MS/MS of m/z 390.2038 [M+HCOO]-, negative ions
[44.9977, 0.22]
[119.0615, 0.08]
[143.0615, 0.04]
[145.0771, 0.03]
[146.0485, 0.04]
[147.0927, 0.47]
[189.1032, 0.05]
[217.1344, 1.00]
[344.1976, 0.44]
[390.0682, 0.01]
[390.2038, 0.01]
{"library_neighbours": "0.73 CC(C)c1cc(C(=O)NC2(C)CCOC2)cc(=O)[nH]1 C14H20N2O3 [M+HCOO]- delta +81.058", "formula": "C19H27N3O3", "smiles": "CC(C)C(=O)N1CCCc2ccc(NC(=O)NCC3CCCO3)cc21", "instrument": "Orbitrap ID-X, MSn scans merged into one pseudo-MS2", "collision_energy": "merged NCE 15/20/40/60"}
